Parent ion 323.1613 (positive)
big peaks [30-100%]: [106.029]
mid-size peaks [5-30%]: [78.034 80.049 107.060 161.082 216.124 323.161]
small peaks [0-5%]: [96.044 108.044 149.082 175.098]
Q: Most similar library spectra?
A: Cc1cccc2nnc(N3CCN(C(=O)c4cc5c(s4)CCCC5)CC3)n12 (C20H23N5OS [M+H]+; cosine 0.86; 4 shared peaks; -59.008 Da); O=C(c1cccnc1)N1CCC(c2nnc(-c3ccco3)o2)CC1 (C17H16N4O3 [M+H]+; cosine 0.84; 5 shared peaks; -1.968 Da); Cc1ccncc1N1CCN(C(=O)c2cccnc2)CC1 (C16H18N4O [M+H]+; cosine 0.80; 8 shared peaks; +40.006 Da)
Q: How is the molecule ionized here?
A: [M+H]+
Q: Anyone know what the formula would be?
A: C17H18N6O
Q: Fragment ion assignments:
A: 216.124 C11H14N5+, 175.098 C9H11N4+, 161.082 C8H9N4+, 107.060 C6H7N2+, 106.029 C6H4NO+, 96.044 C5H6NO+, 80.049 C5H6N+, 78.034 C5H4N+
Q: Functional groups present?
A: amide, pyridine, piperazine
Q: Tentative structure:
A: Cc1cccc2nnc(N3CCN(C(=O)c4cccnc4)CC3)n12
Q: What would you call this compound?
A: 1-{5-METHYL-[1,2,4]TRIAZOLO[4,3-A]PYRIDIN-3-YL}-4-(PYRIDINE-3-CARBONYL)PIPERAZINE
Q: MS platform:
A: Orbitrap ID-X
Q: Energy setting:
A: NCE 45%
